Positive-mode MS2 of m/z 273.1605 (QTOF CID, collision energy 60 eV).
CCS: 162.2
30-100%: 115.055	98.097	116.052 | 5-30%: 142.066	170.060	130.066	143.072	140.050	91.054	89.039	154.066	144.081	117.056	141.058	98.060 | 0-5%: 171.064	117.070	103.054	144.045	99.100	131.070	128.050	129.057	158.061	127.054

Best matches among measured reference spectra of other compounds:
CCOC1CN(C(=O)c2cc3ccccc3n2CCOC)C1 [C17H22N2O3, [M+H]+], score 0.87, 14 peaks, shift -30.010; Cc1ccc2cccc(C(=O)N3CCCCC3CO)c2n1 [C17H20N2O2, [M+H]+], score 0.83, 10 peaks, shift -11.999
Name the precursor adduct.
[M+H]+
Formula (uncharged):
C16H20N2O2
Main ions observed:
170.060 C11H8NO+, 154.066 C11H8N+, 144.081 C10H10N+, 143.072 C10H9N+, 142.066 C10H8N+, 140.050 C10H6N+, 130.066 C9H8N+, 115.055 C9H7+
Compound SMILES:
COCCn1c(C(=O)N2CCCC2)cc2ccccc21
